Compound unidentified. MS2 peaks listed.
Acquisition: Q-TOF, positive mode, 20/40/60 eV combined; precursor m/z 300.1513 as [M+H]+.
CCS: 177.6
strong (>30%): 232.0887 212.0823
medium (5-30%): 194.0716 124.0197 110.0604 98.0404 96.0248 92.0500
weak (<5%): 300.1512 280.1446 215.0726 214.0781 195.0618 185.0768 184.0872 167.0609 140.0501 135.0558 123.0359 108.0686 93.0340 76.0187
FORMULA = C17H18FN3O
SMILES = O=C(Nc1cccc(NC2CCCC2)c1)c1ccncc1F
NAME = N-[3-(cyclopentylamino)phenyl]-3-fluoropyridine-4-carboxamide
